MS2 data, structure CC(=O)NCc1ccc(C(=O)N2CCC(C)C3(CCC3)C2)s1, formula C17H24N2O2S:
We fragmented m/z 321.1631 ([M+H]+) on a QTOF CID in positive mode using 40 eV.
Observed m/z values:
m/z 97.0113=100 "C5H5S+" | 138.1288=21 "C9H16N+" | 182.0281=19 "C8H8NO2S+" | 110.9906=17 "C5H3OS+" | 112.0226=16 "C5H6NS+" | 250.1268=9 "C14H20NOS+" | 262.1265=6 "C15H20NOS+" | 234.1320=6 "C14H20NS+" | 81.0705=5 "C6H9+" | 95.0861=3 "C7H11+" | 234.0950=3 "C13H16NOS+" | 125.0064=3 "C6H5OS+" | 140.0174=3 "C6H6NOS+" | 128.0171=2 | 123.9987=2 "C6H4OS+"
Ion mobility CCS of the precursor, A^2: 177.6
